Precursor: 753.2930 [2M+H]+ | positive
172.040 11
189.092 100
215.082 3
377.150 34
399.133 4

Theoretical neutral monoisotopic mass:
376.1423
Write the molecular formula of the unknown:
C22H20N2O4
Rings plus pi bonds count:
14
Give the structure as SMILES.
c1(C(C)NC(=O)c2c[nH]c(=O)c3ccccc23)cc2cccc(OCC)c2o1
Which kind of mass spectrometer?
Bruker timsTOF Pro 2
CE:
40 eV
CCS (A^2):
260.3
